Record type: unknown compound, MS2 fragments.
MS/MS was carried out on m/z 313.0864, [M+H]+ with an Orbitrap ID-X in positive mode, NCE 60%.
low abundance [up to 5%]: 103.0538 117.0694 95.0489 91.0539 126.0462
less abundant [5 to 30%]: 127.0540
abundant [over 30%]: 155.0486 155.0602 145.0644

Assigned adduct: [M+H]+. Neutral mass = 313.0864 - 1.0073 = 312.0791 Da.
The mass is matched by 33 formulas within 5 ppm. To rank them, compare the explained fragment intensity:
C14H12N6OS -0.7 ppm, 100%
C8H11F3N6O4 -0.8 ppm, 100%
C11H10F2N6O3 +2.8 ppm, 100%
Same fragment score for C14H12N6OS and C8H11F3N6O4; reported formula C14H12N6OS (error -0.7 ppm, RDBE 12).
Breaking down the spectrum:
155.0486 C11H7O+, loss of C3H6N6S
127.0540 C10H7+, loss of C4H6N6OS
The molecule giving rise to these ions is c1cccc2cccc(C(=O)NC(=S)Nc3nnn(C)n3)c12 (C14H12N6OS).
